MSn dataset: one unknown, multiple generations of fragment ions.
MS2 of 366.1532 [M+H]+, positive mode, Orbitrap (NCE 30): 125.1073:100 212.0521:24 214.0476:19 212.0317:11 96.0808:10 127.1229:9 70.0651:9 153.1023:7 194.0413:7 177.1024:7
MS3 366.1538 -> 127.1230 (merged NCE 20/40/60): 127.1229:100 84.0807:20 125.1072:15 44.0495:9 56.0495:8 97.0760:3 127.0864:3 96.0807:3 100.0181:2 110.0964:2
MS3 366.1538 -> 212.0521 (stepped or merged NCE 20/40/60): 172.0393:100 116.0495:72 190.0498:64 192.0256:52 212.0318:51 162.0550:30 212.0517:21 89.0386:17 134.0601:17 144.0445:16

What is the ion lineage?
C17H19F3N5O+ -(C10H4F3N3O)-> C7H15N2+
{"formula": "C17H18F3N5O", "smiles": "O=C(c1cn(-c2ccccc2C(F)(F)F)nn1)N1CCN2CCCC2C1"}
